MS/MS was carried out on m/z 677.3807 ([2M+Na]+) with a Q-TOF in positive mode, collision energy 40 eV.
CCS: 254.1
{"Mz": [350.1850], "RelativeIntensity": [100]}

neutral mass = 327.1947
formula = C19H25N3O2
fragments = 350.1850 C19H25N3NaO2+
